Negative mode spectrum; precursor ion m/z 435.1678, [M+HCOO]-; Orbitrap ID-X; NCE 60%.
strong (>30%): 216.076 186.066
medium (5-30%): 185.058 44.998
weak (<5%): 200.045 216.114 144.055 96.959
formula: C22H22N4O3
smiles: COCc1cc(=O)n(CC(=O)Nc2ccc3c(c2)CCC3)c(-c2ccncc2)n1
